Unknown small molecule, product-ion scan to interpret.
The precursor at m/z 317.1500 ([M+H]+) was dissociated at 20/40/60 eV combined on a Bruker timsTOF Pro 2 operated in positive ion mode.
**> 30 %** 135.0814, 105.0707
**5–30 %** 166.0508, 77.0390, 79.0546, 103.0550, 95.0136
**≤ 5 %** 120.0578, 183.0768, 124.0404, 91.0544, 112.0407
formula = C17H20N2O4
smiles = COc1ccccc1C(C)NC(=O)CCNC(=O)c1ccco1
